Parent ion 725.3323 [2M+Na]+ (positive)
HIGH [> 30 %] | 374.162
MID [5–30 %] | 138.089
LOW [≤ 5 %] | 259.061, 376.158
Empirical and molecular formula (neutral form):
C18H26ClN3O2
Label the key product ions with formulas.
138.089 C6H13NNaO+
Functional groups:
alcohol; aniline nitrogen; urea; benzene ring; piperidine; aryl chloride
Give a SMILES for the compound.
CN(CC1(CO)CC1)C(=O)NC1CCCN(c2ccccc2Cl)C1
Known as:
1-[1-(2-chlorophenyl)piperidin-3-yl]-3-{[1-(hydroxymethyl)cyclopropyl]methyl}-3-methylurea
Instrument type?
Bruker timsTOF Pro 2
Collision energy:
40 eV
Collision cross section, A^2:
265.1
